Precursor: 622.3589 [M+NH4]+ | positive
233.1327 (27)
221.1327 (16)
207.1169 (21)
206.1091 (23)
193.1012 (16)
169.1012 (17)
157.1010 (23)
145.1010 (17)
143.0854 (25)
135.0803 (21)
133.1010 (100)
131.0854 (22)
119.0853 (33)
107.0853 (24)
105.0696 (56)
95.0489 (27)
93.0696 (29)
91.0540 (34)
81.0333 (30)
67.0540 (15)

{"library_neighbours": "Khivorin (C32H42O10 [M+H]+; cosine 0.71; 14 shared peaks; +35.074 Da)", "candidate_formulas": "C33H48O10 (+0.5 ppm), C23H45F4N8O4P (+2.2 ppm), C23H49FN6O9S (-2.5 ppm), C23H50Cl2N8O6 (+3.4 ppm), C29H49F5O5S (+4.9 ppm); 188 CHNOPSFCl formulas within 5 ppm", "formula": "C33H48O10", "class": "Prenol lipids / Diterpenoids", "np_class": "Terpenoids; Diterpenoids", "smiles": "C=C1C(OC(C)=O)CCC2(C)C(OC(C)=O)C(OC(C)=O)C3=C(C)CC(OC(=O)C(C)CC)C(C(OC(C)=O)C12)C3(C)C", "reported_from": "Taxus wallichiana", "instrument": "Orbitrap ID-X", "collision_energy": "NCE 60"}
